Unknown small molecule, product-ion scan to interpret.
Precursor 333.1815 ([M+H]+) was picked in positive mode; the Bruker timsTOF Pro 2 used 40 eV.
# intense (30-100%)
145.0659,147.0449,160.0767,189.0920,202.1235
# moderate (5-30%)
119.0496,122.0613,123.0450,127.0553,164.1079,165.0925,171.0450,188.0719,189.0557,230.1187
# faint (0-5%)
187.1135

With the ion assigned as [M+H]+, the free molecule has mass 333.1815 - 1.0073 = 332.1742.
Searched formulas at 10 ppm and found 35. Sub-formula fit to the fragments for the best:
C18H24N2O4 +1.9 ppm, 100%
C16H21FN6O -5.6 ppm, 60%
C18H25ClN4 -7.7 ppm, 87%
C14H20N8O2 +9.9 ppm, 98%
Selected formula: C18H24N2O4 (error +1.9 ppm, RDBE 8).
Fragments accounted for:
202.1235 C13H16NO+, loss of C5H9NO3
188.0719 C11H10NO2+, loss of C7H15NO2
171.0450 C11H7O2+, loss of C7H18N2O2
164.1079 C10H14NO+, loss of C8H11NO3
160.0767 C10H10NO+, loss of C8H15NO3
147.0449 C9H7O2+, loss of C9H18N2O2
145.0659 C10H9O+, loss of C8H16N2O3
For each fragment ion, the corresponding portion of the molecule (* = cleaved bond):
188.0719 *C(=O)NC(*)c1ccc(OCCC)cc1
164.1079 *NC(*)c1ccc(OCCC)cc1
160.0767 *NC(*)c1ccc(OCCC)cc1
145.0659 *C(*)c1ccc(OCCC)cc1
Assigned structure CCCOc1ccc(C2NC(=O)NC(C)=C2C(=O)OC(C)C)cc1; molecular formula C18H24N2O4.
Positional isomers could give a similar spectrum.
